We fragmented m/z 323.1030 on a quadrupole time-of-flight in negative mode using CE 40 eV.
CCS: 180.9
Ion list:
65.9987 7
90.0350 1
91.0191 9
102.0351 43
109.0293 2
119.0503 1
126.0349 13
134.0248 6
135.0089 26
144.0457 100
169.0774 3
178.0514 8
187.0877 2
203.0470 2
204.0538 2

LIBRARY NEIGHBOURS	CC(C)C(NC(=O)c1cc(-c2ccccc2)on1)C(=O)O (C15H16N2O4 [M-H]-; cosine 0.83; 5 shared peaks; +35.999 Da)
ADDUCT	[M-H]-
FORMULA	C18H16N2O4
FRAGMENTS	178.0514 C9H8NO3-, 144.0457 C9H6NO-, 135.0089 C7H3O3-, 134.0248 C7H4NO2-, 126.0349 C9H4N-, 102.0351 C7H4N-, 91.0191 C6H3O-, 65.9987 C3NO-
RDBE	12
SMILES	O=C(NC(C)c1ncc(-c2ccccc2)o1)c1ccc(O)cc1O
